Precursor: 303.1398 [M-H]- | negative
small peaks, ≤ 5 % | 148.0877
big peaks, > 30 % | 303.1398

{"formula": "C14H20N6S", "smiles": "CC(C)Cc1cc(-c2nn3c(CC(C)C)nnc3s2)n[nH]1", "instrument": "Orbitrap ID-X", "collision_energy": "20% (normalized)"}
